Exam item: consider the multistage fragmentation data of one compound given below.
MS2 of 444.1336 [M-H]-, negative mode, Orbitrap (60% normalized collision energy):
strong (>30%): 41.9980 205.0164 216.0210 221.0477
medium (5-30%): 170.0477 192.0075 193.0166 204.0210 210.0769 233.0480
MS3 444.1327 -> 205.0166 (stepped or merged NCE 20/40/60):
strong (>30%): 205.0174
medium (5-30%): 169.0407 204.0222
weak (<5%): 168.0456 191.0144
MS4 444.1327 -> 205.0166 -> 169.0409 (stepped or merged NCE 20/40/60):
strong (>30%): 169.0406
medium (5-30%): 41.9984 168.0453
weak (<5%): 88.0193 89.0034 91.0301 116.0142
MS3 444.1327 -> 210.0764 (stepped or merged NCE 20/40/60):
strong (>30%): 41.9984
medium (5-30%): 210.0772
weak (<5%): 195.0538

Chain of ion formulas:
C22H23ClN3O5- -(C12H17NO4)-> C10H6ClN2O- -(ClH)-> C10H5N2O-
C22H23ClN3O5- -(C12H11ClN2O)-> C10H12NO4-
Formula	C22H24ClN3O5
Class	Piperidines
Name	7'-CHLORO-1-(3,4,5-TRIMETHOXYBENZOYL)-3',4'-DIHYDRO-1'H-SPIRO[PIPERIDINE-4,2'-QUINAZOLIN]-4'-ONE
Smiles	COc1cc(C(=O)N2CCC3(CC2)NC(=O)c2ccc(Cl)cc2N3)cc(OC)c1OC
